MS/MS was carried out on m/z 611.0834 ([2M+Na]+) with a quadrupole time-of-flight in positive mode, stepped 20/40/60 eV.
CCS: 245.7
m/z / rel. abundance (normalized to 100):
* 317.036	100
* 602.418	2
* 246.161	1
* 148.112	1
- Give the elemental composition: C16H10N2O2S
- Which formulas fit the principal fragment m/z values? 317.036 C16H10N2NaO2S+
- Calculate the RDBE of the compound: 13
